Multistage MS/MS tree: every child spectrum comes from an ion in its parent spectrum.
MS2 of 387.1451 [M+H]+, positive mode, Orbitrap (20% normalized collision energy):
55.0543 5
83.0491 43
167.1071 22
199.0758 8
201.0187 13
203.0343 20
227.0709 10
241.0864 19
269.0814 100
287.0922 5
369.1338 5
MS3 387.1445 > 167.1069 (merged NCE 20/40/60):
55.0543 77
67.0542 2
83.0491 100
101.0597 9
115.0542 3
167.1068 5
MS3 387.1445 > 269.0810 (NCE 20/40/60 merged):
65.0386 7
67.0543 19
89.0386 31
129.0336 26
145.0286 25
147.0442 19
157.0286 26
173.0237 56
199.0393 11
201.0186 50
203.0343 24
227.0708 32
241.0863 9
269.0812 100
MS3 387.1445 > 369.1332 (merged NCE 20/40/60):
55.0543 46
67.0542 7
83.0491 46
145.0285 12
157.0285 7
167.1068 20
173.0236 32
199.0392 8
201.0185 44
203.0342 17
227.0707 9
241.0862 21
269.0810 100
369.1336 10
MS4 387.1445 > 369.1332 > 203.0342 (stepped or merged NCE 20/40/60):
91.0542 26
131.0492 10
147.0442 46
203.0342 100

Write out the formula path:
C21H23O7+ -(C11H8O5)-> C10H15O2+
C21H23O7+ -(C5H10O3)-> C16H13O4+
C21H23O7+ -(H2O)-> C21H21O6+ -(C10H14O2)-> C11H7O4+
Formula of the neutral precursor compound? C21H22O7
What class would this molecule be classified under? Furanocoumarins
Compound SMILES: c1c2ccoc2c(OCC(OC(=O)C(C)=CC)C(C)(C)O)c2oc(=O)ccc12
Best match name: Tomasin
